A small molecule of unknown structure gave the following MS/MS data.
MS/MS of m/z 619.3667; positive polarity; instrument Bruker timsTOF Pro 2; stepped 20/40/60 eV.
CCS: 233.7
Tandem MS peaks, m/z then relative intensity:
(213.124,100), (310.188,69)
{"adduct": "[2M+H]+", "neutral_mass": "309.1801", "precursor_ion": "C28H47N10O6+", "fragments": "310.188 C14H24N5O3+, 213.124 C10H17N2O3+", "formula": "C14H23N5O3", "rdbe": "6", "groups": "carboxylic acid, urea, piperidine", "smiles": "CCc1nncn1CCNC(=O)N1CCC(C)(C(=O)O)CC1", "name": "1-{[2-(3-ethyl-4H-1,2,4-triazol-4-yl)ethyl]carbamoyl}-4-methylpiperidine-4-carboxylic acid"}
